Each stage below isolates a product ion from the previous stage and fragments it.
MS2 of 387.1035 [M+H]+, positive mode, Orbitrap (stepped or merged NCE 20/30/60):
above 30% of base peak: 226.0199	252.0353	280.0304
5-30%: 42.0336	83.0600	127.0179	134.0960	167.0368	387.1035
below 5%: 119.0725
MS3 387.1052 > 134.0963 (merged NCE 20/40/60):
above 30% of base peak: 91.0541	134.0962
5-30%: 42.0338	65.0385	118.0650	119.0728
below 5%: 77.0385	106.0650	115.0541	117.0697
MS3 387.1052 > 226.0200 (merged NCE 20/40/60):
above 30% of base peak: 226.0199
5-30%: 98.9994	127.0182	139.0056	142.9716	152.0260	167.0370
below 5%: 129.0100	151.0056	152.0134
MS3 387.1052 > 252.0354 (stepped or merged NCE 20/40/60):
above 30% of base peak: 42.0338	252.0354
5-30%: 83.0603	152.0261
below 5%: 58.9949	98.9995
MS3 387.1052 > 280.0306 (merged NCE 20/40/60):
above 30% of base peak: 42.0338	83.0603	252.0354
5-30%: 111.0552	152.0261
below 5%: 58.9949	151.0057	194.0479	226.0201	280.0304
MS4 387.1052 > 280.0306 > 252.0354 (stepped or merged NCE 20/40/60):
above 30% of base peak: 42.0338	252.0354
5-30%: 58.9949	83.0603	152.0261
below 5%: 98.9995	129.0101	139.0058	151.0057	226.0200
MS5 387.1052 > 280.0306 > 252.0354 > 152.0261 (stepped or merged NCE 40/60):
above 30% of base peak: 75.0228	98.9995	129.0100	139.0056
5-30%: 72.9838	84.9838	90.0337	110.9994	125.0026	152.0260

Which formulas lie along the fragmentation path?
C19H20ClN4OS+ -(C10H8ClN3OS)-> C9H12N+
C19H20ClN4OS+ -(C10H11NO)-> C9H9ClN3S+
C19H20ClN4OS+ -(C8H9NO)-> C11H11ClN3S+
C19H20ClN4OS+ -(C7H9N)-> C12H11ClN3OS+ -(CO)-> C11H11ClN3S+
So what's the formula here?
C19H19ClN4OS
Putative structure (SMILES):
Cc1ccc(NC(=O)C(C)Sc2nnc(C)n2-c2cccc(Cl)c2)cc1
